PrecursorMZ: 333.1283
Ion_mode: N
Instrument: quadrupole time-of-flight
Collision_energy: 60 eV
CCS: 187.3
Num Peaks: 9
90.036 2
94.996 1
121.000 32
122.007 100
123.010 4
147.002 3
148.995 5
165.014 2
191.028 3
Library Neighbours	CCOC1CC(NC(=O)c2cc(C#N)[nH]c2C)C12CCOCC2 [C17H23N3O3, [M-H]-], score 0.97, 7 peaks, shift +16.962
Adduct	[M-H]-
Formula	C17H22N2O3S
Fragments	148.995 C7H3NOS-; 122.007 C6H4NS-; 121.000 C6H3NS-
Groups	amide, thiophene
Smiles	CCOC1CC(NC(=O)c2cc3sccc3[nH]2)C12CCOCC2
Name	N-{3-ethoxy-7-oxaspiro[3.5]nonan-1-yl}-4H-thieno[3,2-b]pyrrole-5-carboxamide
